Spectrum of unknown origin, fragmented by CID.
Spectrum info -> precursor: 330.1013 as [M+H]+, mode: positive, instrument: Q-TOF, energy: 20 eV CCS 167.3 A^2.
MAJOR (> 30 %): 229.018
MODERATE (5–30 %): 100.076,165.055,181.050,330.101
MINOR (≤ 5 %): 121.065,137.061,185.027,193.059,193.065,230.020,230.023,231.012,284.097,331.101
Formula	C14H19NO6S
Name	2-(2-methoxy-5-{[(3S)-3-methylmorpholin-4-yl]sulfonyl}phenyl)acetic acid
Smiles	COc1ccc(S(=O)(=O)N2CCOCC2C)cc1CC(=O)O
